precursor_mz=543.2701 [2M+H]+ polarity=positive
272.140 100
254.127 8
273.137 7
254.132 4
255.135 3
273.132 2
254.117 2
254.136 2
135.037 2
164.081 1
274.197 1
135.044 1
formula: C15H17N3O2
precursor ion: C30H35N6O4+
smiles: COc1ccc(C(=O)Nc2[nH]nc(C3CC3)c2C)cc1
instrument: Bruker timsTOF Pro 2
collision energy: 40 eV
ccs: 248.1
